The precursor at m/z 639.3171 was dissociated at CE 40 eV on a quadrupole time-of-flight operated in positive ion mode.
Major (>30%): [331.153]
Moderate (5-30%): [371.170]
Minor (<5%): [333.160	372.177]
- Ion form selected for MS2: [2M+Na]+
- So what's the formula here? C18H20N4O
- Calculated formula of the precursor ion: C36H40N8NaO2+
- Fragmentation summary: 331.153 C18H20N4NaO+
